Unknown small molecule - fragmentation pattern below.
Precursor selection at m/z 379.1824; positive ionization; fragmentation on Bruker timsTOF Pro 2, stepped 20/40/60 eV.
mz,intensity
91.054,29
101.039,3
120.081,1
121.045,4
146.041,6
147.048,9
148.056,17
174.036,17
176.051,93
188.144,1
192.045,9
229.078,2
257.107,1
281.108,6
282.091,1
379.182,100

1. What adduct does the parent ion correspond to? [M+H]+
2. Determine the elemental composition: C23H23FN2O2
3. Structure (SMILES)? O=C(c1ccc(F)c2ccncc12)N(Cc1ccccc1)C(CO)C1CCC1
